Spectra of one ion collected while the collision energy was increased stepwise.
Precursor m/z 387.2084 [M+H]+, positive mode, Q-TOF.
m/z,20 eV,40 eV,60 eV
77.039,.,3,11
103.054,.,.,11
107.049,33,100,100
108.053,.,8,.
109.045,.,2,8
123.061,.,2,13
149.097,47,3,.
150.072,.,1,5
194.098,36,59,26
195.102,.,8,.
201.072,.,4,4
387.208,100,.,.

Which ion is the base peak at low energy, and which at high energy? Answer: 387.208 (C22H28FN2O3+) and 107.049 (C7H7O+), respectively.
1. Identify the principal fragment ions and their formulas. 194.098 C11H13FNO+, 107.049 C7H7O+, 103.054 C8H7+, 77.039 C6H5+
2. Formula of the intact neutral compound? C22H27FN2O3
3. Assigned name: 2-(2-fluorophenyl)-2-(morpholin-4-yl)-N-{[4-(propan-2-yloxy)phenyl]methyl}acetamide
4. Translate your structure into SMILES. CC(C)Oc1ccc(CNC(=O)C(c2ccccc2F)N2CCOCC2)cc1
